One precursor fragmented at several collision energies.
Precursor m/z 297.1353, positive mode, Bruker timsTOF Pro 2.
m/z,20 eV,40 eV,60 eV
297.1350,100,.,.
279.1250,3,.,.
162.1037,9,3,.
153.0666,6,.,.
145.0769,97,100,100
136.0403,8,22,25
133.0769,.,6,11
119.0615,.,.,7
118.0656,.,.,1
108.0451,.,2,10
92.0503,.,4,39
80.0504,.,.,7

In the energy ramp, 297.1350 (C16H17N4O2+) starts as the base peak and 145.0769 (C9H9N2+) ends as it.
So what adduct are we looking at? [M+H-CH3OH]+
Based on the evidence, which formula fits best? C17H20N4O3
Any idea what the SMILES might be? C1CC(NC(=O)c2occc2C)CCN1C(=O)Nc1ccncc1
What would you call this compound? 4-(3-methylfuran-2-amido)-N-(pyridin-4-yl)piperidine-1-carboxamide
